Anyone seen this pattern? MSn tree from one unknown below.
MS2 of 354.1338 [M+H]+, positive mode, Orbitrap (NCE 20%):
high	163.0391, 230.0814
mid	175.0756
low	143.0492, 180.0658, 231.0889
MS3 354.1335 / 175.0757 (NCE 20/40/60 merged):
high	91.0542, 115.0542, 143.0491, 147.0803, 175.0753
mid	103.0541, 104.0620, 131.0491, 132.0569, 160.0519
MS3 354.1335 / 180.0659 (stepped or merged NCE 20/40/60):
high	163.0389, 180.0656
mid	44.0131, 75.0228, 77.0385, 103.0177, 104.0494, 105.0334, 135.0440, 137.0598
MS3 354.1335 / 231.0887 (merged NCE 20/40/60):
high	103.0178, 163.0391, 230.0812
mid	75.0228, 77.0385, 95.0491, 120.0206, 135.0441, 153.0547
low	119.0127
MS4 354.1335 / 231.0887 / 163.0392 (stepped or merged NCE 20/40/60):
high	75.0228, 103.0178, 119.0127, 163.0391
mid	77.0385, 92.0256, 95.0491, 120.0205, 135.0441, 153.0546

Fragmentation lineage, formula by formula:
C20H20NO5+, minus C9H9NO3 gives C11H11O2+
C20H20NO5+, minus C11H10O2 gives C9H10NO3+
C20H20NO5+, minus C7H7O2 gives C13H13NO3+, minus C4H6N gives C9H7O3+
Question: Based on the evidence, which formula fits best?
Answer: C20H19NO5
Question: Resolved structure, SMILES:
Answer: c1cccc(OC)c1OCC#CCNC(=O)c1ccc(C(=O)OC)cc1
